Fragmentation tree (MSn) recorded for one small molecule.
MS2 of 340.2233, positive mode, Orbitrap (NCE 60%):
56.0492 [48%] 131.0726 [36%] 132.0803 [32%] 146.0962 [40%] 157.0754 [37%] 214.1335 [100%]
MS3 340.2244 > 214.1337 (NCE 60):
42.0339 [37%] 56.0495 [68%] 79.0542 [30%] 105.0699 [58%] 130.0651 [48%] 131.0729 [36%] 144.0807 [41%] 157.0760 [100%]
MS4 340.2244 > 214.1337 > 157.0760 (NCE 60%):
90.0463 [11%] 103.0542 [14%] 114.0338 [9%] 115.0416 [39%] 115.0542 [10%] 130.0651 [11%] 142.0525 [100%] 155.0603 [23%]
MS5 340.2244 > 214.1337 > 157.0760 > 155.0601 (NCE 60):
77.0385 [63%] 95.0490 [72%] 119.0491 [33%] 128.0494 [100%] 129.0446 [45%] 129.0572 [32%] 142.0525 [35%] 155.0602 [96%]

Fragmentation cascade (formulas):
C18H26N7+ -(C5H10N4)-> C13H16N3+ -(C3H7N)-> C10H9N2+ -(H2)-> C10H7N2+
Question: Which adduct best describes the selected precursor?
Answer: [M+H]+
Question: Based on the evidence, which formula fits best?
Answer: C18H25N7
Question: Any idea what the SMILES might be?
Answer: Cc1ccc(C)c(-n2ncc(NCc3nnnn3C(C)(C)C)c2C)c1
